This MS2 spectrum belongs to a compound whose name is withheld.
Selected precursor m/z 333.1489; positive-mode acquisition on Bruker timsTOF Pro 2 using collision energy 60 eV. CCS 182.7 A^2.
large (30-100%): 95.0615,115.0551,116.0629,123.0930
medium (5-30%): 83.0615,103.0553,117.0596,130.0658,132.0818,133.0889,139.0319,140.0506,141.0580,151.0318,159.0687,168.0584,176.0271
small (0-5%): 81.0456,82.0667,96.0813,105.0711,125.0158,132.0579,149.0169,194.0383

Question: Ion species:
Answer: [M+H]+
Question: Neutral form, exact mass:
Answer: 332.1404
Question: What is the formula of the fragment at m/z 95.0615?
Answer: C5H7N2+
Question: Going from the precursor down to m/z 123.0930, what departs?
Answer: C10H11ClN2O
Question: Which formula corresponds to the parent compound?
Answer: C17H21ClN4O
Question: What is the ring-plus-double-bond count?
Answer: 9
Question: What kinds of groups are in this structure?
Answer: urea, benzene ring, pyrazole, aryl chloride
Question: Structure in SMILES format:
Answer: Cc1cc(CC(C)NC(=O)N2CCc3c(Cl)cccc3C2)n[nH]1
